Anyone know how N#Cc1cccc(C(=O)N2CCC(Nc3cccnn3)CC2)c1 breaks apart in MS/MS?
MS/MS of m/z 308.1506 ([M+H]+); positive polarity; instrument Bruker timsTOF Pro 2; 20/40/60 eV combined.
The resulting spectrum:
{"mass": [308.152,213.103,159.056,130.031,102.035,96.057,75.024], "rel_int": [100,21,3,97,42,10,2], "label": ["C17H18N5O+","C13H13N2O+","C9H7N2O+","C8H4NO+","C7H4N+","C4H6N3+","C6H3+"]}
Ion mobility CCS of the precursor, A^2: 171.6
